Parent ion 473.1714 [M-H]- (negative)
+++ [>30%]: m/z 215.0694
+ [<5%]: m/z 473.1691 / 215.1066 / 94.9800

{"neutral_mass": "474.1791", "formula": "C27H26N2O6", "class": "Organic acids and derivatives / Carboxylic acids and derivatives", "name": "EiM07-17202", "smiles": "Cc1cc(OC(C)C(=O)NC(Cc2c[nH]c3ccccc23)C(=O)O)c2c3c(c(=O)oc2c1)CCC3", "instrument": "Orbitrap ID-X", "collision_energy": "20% (normalized)"}
